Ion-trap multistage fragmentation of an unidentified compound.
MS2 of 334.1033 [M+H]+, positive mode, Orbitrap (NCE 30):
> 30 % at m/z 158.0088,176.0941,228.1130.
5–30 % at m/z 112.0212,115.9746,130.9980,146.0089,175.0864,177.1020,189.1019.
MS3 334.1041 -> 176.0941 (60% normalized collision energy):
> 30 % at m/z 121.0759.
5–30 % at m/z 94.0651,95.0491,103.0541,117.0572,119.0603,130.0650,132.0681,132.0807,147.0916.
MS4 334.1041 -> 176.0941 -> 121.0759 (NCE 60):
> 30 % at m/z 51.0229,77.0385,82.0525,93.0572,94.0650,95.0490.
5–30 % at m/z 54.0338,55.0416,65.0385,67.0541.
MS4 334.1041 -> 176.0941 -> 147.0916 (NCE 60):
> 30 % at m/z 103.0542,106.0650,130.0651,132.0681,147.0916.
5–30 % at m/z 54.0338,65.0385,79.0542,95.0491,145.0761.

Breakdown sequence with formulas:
C16H20N3OS2+ -(C6H8NS2)-> C10H12N2O+ -(C3H3O)-> C7H9N2+
C16H20N3OS2+ -(C6H8NS2)-> C10H12N2O+ -(CHO)-> C9H11N2+
Write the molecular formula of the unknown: C16H19N3OS2
Which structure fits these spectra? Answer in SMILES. CSCc1cnc(CNc2ccc3c(c2)CCCC(=O)N3)s1
